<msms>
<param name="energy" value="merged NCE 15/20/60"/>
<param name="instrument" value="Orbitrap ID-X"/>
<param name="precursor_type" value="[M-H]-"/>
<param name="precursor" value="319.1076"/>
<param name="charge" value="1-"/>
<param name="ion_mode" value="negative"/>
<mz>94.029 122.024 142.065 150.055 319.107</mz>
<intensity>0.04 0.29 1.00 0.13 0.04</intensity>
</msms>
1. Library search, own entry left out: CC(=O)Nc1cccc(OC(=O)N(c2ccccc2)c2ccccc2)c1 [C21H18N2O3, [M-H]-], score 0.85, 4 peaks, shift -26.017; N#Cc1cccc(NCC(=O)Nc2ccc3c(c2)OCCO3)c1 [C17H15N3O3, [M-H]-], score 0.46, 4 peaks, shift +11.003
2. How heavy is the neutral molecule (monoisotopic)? 320.1161
3. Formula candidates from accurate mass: C10H22ClFN2O6 (-0.5 ppm), C14H17ClN6O (-1.1 ppm), C19H16N2O3 (-3.8 ppm), C17H15F3N2O (+3.8 ppm); 29 CHNOPSFCl formulas within 5 ppm
4. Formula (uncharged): C19H16N2O3
5. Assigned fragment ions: 150.055 C8H8NO2-, 142.065 C10H8N-, 122.024 C6H4NO2-, 94.029 C5H4NO-
6. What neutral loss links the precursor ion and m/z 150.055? C11H7NO
7. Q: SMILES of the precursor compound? O=C(Nc1ccc2c(c1)OCCO2)Nc1cccc2ccccc12
